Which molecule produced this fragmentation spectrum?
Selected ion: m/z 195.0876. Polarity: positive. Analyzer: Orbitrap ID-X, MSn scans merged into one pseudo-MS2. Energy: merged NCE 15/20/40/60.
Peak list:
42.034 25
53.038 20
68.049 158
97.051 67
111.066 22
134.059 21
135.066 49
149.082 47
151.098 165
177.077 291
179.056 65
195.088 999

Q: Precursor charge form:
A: [M+H]+
Q: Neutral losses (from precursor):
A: H2O (water) to 177.077, CO2 (carbon dioxide) to 151.098
Q: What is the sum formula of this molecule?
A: C8H10N4O2
Q: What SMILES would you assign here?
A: C1(C)=C(C(=O)O)Cn2ncnc2N1C
